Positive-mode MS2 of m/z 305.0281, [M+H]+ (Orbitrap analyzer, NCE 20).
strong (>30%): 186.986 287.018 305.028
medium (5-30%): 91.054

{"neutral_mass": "304.0211", "formula": "C14H13BrN2O", "fragments": "287.018 C14H12BrN2+, 186.986 C6H8BrN2+, 91.054 C7H7+", "smiles": "Cc1nc(NC(=O)Cc2ccccc2)ccc1Br"}
